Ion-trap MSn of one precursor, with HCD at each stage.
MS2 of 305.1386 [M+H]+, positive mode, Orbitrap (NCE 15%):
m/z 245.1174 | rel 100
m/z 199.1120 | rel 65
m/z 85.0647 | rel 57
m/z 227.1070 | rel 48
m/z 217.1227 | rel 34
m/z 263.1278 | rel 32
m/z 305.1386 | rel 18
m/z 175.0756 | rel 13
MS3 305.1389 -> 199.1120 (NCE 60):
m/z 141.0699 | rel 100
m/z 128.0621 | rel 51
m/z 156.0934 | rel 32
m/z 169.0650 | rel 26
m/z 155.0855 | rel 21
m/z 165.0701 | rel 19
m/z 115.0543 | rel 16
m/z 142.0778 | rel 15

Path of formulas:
C17H21O5+ -(C3H6O4)-> C14H15O+
Neutral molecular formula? C17H20O5
Classification: Naphthofurans
Can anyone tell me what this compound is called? 1,10-Epoxydecompositin
Which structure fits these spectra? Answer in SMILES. CC(=O)OC1c2c(C)coc2C(=O)C23OC2CCC(C)C13C
Family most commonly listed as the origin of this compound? Asteraceae
